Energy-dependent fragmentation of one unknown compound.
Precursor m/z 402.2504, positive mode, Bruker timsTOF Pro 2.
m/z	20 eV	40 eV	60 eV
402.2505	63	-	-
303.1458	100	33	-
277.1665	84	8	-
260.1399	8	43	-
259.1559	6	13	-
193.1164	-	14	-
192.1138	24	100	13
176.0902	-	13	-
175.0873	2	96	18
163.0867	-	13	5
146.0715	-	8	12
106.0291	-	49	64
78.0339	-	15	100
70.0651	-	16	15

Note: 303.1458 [C15H19N4O3+] is the top peak at low CE, replaced by 78.0339 [C5H4N+] once the energy is high.
Which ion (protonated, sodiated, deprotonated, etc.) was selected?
[M+H]+
Composition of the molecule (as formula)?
C21H31N5O3
Which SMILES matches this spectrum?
O=C(CCCNC(=O)NC1CCCCC1)NC1CCN(C(=O)c2ccccn2)C1
